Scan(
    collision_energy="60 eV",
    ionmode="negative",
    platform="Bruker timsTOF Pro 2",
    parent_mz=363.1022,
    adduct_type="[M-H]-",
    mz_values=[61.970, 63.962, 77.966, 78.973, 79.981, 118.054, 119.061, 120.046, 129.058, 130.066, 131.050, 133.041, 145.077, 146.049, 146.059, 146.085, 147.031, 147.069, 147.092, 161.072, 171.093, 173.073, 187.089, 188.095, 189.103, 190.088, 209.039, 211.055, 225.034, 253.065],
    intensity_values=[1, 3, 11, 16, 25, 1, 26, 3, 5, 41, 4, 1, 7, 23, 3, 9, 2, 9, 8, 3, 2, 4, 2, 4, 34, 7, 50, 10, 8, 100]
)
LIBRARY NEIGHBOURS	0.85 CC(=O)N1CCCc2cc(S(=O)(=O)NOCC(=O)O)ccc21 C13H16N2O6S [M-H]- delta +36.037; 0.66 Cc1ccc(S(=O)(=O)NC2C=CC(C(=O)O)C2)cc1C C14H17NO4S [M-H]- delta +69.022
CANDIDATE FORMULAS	C17H20N2O5S (+0.5 ppm), C20H16F4O2 (+2.3 ppm), C14H19ClF2N4O3 (-5.2 ppm); 122 CHNOPSFCl formulas within 10 ppm
FORMULA	C17H20N2O5S
SMILES	C1=CC(NS(=O)(=O)c2ccc3c(c2)CCCN3C(C)=O)CC1C(=O)O
